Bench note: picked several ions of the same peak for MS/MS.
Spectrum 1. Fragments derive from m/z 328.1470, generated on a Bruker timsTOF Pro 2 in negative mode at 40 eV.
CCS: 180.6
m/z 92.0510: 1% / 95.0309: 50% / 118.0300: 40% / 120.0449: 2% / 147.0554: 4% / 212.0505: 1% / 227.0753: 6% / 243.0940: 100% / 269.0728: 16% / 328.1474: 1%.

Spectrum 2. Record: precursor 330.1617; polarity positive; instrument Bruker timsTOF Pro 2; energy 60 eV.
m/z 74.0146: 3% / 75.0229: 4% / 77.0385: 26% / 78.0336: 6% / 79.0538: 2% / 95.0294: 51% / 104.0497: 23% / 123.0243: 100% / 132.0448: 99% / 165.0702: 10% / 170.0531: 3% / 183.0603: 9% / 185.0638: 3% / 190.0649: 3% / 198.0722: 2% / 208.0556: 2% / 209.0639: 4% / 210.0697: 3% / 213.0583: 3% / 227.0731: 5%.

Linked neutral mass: 329.1543 from 328.1470 as [M-H]-; 329.1544 from 330.1617 as [M+H]+
Based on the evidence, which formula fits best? C18H20FN3O2. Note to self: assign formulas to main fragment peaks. from the [M+H]+ precursor, 132.0448 C8H6NO+; 123.0243 C7H4FO+; 104.0497 C7H6N+; 95.0294 C6H4F+; 77.0385 C6H5+. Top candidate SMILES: CC(C)NC(=O)NCc1cccc(NC(=O)c2ccc(F)cc2)c1.
